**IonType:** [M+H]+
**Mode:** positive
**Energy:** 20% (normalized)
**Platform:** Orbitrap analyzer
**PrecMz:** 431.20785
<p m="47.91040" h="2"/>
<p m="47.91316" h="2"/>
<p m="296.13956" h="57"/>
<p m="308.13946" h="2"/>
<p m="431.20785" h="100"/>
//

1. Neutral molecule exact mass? 430.2005
2. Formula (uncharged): C25H26N4O3
3. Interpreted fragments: 296.13956 C17H18N3O2+
4. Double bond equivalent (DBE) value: 15
5. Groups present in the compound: amide, lactam, methoxy, benzene ring, pyridine, piperidine
6. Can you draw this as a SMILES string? COc1cccc(N2CC(C(=O)N3CCC(c4ccc5cccnc5n4)CC3)CC2=O)c1
